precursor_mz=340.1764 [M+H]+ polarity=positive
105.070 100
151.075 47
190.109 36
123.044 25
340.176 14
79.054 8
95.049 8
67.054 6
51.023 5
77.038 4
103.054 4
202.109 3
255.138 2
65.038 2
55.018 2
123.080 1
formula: C18H21N5O2
rdbe: 11
smiles: CCOc1cccc(CNc2nn[nH]n2)c1OCc1ccc(C)cc1
instrument: Orbitrap ID-X, MSn scans merged into one pseudo-MS2
collision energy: stepped or merged NCE 15/20/40/60
